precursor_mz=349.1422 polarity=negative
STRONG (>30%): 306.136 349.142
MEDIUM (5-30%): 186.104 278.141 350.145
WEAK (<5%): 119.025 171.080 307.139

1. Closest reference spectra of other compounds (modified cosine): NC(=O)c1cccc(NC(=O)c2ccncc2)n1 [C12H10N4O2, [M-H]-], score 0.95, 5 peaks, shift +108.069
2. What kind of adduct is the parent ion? [M-H]-
3. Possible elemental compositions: C18H18N6O2 (+1.0 ppm), C20H24F2OS (-6.0 ppm), C18H23FN2O2S (+8.7 ppm); 72 CHNOPSFCl formulas within 10 ppm
4. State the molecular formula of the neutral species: C18H18N6O2
5. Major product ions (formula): 306.136 C17H16N5O-; 278.141 C16H16N5-; 186.104 C11H12N3-
6. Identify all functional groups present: amide; pyridine; pyrazole
7. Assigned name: 6-{6-cyclopropyl-1,3-dimethyl-1H-pyrazolo[3,4-b]pyridine-4-amido}pyridine-2-carboxamide
8. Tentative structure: Cc1nn(C)c2nc(C3CC3)cc(C(=O)Nc3cccc(C(N)=O)n3)c12
9. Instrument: Bruker timsTOF Pro 2
10. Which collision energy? stepped 20/40/60 eV
11. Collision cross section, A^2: 190.7
